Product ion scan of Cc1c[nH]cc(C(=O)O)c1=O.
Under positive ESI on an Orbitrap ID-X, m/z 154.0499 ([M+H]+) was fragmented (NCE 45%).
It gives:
154.050	100	C7H8NO3+
53.038	79
92.049	73	C6H6N+
80.049	40	C5H6N+
108.044	39	C6H6NO+
136.039	18	C7H6NO2+
126.055	7	C6H8NO2+
84.044	7
